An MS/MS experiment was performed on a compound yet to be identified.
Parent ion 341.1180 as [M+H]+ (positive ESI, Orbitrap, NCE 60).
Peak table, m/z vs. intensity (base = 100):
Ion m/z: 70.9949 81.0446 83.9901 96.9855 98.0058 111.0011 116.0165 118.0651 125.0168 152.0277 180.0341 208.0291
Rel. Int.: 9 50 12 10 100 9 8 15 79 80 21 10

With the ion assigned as [M+H]+, the free molecule has mass 341.1180 - 1.0073 = 340.1107.
The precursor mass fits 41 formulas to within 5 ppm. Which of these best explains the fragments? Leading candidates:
C16H16N6OS +0.3 ppm, 100%
C8H18ClFN10S -0.6 ppm, 93%
C13H17FN6O2S -3.1 ppm, 100%
C11H16F4N6S +4.1 ppm, 96%
Coverage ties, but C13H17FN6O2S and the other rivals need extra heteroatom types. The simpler C16H16N6OS is right (+0.3 ppm; RDBE 12).
Fragment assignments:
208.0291 C7H6N5OS+, loss of C9H11N
180.0341 C6H6N5S+, loss of C10H11NO
118.0651 C8H8N+, loss of C8H9N5OS
116.0165 C4H6NOS+, loss of C12H11N5
98.0058 C4H4NS+, loss of C12H13N5O
83.9901 C3H2NS+, loss of C13H15N5O
Fragments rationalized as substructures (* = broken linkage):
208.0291 *C(=O)CSc1ncnc2c1nnn2C
180.0341 *CSc1ncnc2c1nnn2C
Answer: C16H16N6OS, Cn1nnc2c(SCC(=O)N3CCCc4ccccc43)ncnc21
